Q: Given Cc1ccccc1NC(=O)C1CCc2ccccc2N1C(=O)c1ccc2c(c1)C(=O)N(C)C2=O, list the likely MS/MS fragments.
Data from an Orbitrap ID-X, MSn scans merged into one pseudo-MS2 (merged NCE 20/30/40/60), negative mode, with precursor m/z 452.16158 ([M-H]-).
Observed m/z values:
52.01908 45 "C3H2N-"; 89.02713 2 "C6H3N-"; 106.06575 4 "C7H8N-";
128.05062 17 "C9H6N-"; 130.06618 63 "C9H8N-"; 134.06103 96 "C8H8NO-";
146.06104 2 "C9H8NO-"; 158.06087 6 "C10H8NO-"; 160.04030 10 "C9H6NO2-";
178.05040 55; 204.02946 2; 256.04815 5 "C13H8N2O4-";
263.11822 6 "C17H15N2O-"; 291.11346 100 "C18H15N2O2-"; 293.09286 25 "C17H13N2O3-";
319.10837 43 "C19H15N2O3-"; 320.07978 3 "C18H12N2O4-"; 452.16150 14 "C27H22N3O4-"
